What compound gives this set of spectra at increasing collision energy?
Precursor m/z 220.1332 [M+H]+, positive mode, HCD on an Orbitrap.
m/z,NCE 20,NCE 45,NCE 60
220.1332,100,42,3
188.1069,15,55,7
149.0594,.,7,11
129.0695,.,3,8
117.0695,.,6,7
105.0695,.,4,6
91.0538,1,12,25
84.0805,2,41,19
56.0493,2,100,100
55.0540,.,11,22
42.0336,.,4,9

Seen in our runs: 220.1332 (C13H18NO2+) tops the low-energy scan, 56.0493 (C3H6N+) tops the high-energy scan.
Q: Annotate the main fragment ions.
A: 188.1069 C12H14NO+; 149.0594 C9H9O2+; 91.0538 C7H7+; 84.0805 C5H10N+; 56.0493 C3H6N+; 55.0540 C4H7+
Q: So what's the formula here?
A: C13H17NO2
Q: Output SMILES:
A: COC(=O)c1cccc(C2CCNCC2)c1
